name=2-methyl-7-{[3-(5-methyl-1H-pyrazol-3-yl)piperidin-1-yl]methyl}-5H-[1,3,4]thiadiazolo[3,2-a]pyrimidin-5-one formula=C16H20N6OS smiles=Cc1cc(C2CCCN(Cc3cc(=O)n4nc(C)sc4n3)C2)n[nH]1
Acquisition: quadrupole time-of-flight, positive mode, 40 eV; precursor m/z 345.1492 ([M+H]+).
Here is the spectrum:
strong (>30%): 95.061 149.108 152.028 163.111 164.119 178.135 180.023 202.135 209.050 230.129 249.081 345.150
medium (5-30%): 135.092 137.108 147.093 154.044
CCS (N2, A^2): 183.6
